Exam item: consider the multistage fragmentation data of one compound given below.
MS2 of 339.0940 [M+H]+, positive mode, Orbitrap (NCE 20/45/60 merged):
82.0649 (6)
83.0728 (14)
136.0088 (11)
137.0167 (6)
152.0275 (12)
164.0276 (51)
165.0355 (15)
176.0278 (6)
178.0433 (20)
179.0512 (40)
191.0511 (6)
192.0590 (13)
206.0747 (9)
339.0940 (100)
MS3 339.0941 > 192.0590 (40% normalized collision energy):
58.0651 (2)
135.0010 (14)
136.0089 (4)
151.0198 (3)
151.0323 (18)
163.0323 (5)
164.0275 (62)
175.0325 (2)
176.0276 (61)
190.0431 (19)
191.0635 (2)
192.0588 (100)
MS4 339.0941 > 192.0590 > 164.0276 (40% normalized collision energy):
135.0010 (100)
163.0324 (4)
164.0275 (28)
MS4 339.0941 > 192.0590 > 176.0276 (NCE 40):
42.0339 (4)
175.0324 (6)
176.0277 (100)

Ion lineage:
C14H19N4O2S2+ -(C5H9NO2S)-> C9H10N3S+ -(C2H4)-> C7H6N3S+
C14H19N4O2S2+ -(C5H9NO2S)-> C9H10N3S+ -(CH4)-> C8H6N3S+
Elemental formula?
C14H18N4O2S2
Assigned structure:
O=S(=O)(C1CC1)N1CCCN(c2ncnc3sccc23)CC1
Identify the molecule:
1-(cyclopropanesulfonyl)-4-{thieno[2,3-d]pyrimidin-4-yl}-1,4-diazepane
